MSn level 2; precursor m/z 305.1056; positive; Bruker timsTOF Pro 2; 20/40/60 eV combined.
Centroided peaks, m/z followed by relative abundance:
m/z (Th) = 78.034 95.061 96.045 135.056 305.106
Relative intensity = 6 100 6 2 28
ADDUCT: [M+H]+
FORMULA: C16H17ClN2O2
FRAGMENTS: 95.061 C5H7N2+, 78.034 C5H4N+
NAME: 4-(4-chloro-2-methylphenoxy)-N-(pyridin-4-yl)butanamide
SMILES: Cc1cc(Cl)ccc1OCCCC(=O)Nc1ccncc1
